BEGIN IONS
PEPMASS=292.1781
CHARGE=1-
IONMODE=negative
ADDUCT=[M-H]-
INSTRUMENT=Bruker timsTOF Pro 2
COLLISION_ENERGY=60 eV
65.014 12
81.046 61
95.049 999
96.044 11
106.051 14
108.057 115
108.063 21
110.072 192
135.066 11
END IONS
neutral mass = 293.1852
fragments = 110.072 C5H8N3-, 108.057 C5H6N3-, 95.049 C6H7O-
formula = C14H23N5O2
rdbe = 6
smiles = Cc1cc(NC(=O)NCCN2CCCCCC2=O)n(C)n1
